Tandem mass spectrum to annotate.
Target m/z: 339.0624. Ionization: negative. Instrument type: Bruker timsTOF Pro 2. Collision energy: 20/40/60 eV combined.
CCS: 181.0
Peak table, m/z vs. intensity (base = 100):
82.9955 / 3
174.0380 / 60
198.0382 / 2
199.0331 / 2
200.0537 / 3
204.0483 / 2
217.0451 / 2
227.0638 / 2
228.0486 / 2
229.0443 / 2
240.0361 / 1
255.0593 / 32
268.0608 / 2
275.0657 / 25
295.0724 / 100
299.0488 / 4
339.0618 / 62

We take [M-H]-, so the intact neutral weighs 339.0624 + 1.0073 = 340.0697 Da.
Formula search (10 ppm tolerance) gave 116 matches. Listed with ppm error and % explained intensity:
C9H13F5N2O6 +0.9 ppm, 98%
C15H14F2N2O3S +1.0 ppm, 100%
C10H12N8O4S -1.6 ppm, 98%
C10H9F5N6O2 -3.1 ppm, 98%
best_formula=C15H14F2N2O3S ppm_error=+1.0 rdbe=9
Which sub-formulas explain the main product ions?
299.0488 C15H11N2O3S-, loss of F2H2
295.0724 C14H13F2N2OS-, loss of carbon dioxide (CO2)
275.0657 C14H12FN2OS-, loss of CHFO2
255.0593 C14H11N2OS-, loss of CH2F2O2
174.0380 C10H8NS-, loss of C5H5F2NO3
Record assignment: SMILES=Cc1nc(-c2cccs2)ccc1C(=O)NC(CC(F)F)C(=O)O; formula=C15H14F2N2O3S
